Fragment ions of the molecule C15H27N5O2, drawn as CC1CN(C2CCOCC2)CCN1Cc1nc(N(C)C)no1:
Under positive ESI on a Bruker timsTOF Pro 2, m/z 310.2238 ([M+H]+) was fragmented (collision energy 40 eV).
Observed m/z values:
Peak: 84.081 / 6;
Peak: 96.081 / 19;
Peak: 112.100 / 20;
Peak: 113.108 / 10;
Peak: 125.108 / 16;
Peak: 140.107 / 20;
Peak: 182.142 / 64;
Peak: 197.165 / 100
Collision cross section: 174.6
